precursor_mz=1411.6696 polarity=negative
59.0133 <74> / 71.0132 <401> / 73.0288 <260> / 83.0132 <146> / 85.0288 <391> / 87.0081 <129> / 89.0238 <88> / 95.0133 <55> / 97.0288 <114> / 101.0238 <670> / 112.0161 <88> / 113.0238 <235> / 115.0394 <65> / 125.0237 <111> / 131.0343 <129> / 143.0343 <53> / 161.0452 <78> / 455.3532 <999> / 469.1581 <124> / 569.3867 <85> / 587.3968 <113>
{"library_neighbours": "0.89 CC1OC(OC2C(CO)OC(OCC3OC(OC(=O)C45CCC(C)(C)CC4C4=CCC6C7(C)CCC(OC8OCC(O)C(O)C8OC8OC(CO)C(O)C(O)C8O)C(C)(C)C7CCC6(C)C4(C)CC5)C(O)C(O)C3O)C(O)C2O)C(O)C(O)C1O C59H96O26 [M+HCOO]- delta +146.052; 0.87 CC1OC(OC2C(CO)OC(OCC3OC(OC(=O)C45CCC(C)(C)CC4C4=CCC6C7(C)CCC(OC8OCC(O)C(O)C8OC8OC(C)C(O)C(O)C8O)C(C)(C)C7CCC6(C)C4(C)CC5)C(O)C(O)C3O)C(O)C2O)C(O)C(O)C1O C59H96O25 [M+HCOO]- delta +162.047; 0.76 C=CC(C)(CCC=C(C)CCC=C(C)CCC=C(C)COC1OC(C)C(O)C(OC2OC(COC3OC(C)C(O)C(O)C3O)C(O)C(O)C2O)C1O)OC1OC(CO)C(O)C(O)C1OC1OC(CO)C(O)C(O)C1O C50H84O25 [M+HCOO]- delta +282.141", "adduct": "[M+HCOO]-", "formula": "C65H106O30", "precursor_ion": "C66H107O32-", "groups": "ester, alcohol, glycoside", "smiles": "CC1OC(OC2C(CO)OC(OCC3OC(OC(=O)C45CCC(C)(C)CC4C4=CCC6C7(C)CCC(OC8OCC(O)C(O)C8OC8OC(CO)C(O)C(O)C8OC8OC(C)C(O)C(O)C8O)C(C)(C)C7CCC6(C)C4(C)CC5)C(O)C(O)C3O)C(O)C2O)C(O)C(O)C1O", "name": "Raddeanoside R8", "instrument": "Orbitrap ID-X", "collision_energy": "NCE 15/20/60 merged"}
